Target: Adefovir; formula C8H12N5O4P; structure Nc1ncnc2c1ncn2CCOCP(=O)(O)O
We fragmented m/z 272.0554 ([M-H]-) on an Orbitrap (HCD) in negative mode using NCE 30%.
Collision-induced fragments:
strong (>30%): 134.046 137.000
medium (5-30%): 272.054 [C8H11N5O4P-] 110.985 [CH4O4P-] 80.974 [H2O3P-]
weak (<5%): 62.964 [O2P-]
